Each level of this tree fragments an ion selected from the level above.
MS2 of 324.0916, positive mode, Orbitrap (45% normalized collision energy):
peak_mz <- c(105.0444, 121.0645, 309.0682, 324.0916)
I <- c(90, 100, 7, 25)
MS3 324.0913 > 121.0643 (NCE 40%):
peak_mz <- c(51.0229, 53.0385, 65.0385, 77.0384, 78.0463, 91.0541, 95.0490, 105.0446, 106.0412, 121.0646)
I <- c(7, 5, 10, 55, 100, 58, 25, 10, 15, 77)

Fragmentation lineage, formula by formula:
C16H14N5OS+ -(C8H5N5S)-> C8H9O+
{"adduct": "[M+H]+", "formula": "C16H13N5OS", "smiles": "COc1ccc(Cc2nn3c(-c4cccnc4)nnc3s2)cc1", "name": "6-(4-methoxybenzyl)-3-(pyridin-3-yl)[1,2,4]triazolo[3,4-b][1,3,4]thiadiazole"}
